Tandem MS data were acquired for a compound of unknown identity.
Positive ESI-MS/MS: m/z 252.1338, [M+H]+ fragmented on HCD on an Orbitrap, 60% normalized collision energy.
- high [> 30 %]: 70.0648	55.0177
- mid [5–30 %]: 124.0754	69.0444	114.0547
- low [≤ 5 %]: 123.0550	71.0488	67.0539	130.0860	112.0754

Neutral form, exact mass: 251.1270
Precursor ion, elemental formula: C12H18N3O3+
Identify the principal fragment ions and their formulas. 124.0754 C7H10NO+, 70.0648 C4H8N+, 55.0177 C3H3O+
Note: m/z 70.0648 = C4H8N+
What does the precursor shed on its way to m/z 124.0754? C5H8N2O2
Anything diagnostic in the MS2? 70.0648 = pyrrolinium (proline/pyrrolidine immonium)
So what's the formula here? C12H17N3O3
Degrees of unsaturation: 6
Which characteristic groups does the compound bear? carboxylic acid, amide, pyrrolidine, pyrazole
Write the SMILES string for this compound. O=C(O)CC1CCCN1C(=O)CCn1cccn1
